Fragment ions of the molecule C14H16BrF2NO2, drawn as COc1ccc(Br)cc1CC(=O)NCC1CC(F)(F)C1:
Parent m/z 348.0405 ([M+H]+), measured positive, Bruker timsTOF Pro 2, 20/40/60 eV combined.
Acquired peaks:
Product m/z | Intensity
85.0456 | 5
89.0387 | 9
90.0466 | 19
91.0541 | 5
92.0626 | 7
102.0718 | 5
120.0578 | 4
122.0783 | 25
168.9654 | 58
170.9809 | 5
198.9760 | 100
328.0350 | 12
348.0410 | 48
